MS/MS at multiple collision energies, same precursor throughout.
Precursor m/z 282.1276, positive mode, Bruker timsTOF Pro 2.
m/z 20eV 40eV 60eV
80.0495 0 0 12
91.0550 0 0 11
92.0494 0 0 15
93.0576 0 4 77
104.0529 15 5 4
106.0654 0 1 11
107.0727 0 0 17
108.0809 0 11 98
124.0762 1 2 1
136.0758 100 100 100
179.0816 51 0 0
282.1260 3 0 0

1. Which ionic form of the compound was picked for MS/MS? [M+H]+
2. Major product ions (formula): 179.0816 C9H11N2O2+, 136.0758 C8H10NO+, 108.0809 C7H10N+, 107.0727 C7H9N+, 106.0654 C7H8N+, 104.0529 C4H10NS+, 93.0576 C6H7N+, 92.0494 C6H6N+
3. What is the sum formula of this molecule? C13H19N3O2S
4. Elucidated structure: S1CCN(C(=O)NCc2c(C)cc(C)[nH]c2=O)CC1
